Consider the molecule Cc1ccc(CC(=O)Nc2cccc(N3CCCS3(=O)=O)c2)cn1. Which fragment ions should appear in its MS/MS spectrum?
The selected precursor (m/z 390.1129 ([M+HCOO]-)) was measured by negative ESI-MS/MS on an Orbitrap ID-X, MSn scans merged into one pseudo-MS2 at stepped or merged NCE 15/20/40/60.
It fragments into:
44.9978(89);
63.9621(50) = O2S-;
90.9855(25) = C2H3O2S-;
106.0658(323) = C7H8N-;
132.0450(20) = C8H6NO-;
344.1073(1000) = C17H18N3O3S-
